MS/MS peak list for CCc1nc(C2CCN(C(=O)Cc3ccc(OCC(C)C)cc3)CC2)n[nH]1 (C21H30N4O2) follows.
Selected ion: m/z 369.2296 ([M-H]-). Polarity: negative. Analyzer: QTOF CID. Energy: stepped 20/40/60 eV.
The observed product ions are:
m/z | intensity
--- | ---
122.072 | 2
164.107 | 6
177.114 | 6
179.130 | 100
369.230 | 30
CCS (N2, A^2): 193.3
